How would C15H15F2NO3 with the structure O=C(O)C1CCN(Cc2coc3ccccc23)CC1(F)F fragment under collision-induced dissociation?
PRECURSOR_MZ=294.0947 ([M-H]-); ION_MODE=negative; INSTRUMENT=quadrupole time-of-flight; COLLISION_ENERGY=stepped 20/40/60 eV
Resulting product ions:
mz,intensity
131.049,3
158.061,13
182.060,2
183.081,3
195.069,3
208.077,8
210.093,19
228.083,12
230.099,100
294.096,9
CCS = 169.9
